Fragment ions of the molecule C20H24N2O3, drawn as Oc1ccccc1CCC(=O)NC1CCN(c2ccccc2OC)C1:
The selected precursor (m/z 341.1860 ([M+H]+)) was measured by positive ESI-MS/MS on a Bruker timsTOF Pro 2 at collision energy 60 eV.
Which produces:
[107.049,100] "C7H7O+"
[133.053,85] "C8H7NO+"
[77.039,42] "C6H5+"
[160.076,41] "C10H10NO+"
[120.045,34] "C7H6NO+"
[121.065,22] "C8H9O+"
[161.083,22] "C10H11NO+"
[121.052,19] "C7H7NO+"
CCS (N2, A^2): 179.2
